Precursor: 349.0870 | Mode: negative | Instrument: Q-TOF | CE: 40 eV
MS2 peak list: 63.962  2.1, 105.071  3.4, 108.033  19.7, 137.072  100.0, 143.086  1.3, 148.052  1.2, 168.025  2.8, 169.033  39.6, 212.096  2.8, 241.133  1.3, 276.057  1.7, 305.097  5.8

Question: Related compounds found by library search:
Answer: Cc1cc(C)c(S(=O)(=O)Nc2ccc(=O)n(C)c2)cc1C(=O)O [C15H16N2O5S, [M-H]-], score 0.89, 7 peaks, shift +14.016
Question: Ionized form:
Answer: [M-H]-
Question: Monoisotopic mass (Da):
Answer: 350.0936
Question: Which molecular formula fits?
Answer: C16H18N2O5S
Question: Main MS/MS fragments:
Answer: 169.033 C8H9O2S-, 137.072 C7H9N2O-, 108.033 C5H4N2O-
Question: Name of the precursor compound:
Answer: 5-[(1-ethyl-2-oxo-1,2-dihydropyridin-3-yl)sulfamoyl]-2,3-dimethylbenzoic acid
Question: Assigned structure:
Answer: CCn1cccc(NS(=O)(=O)c2cc(C)c(C)c(C(=O)O)c2)c1=O
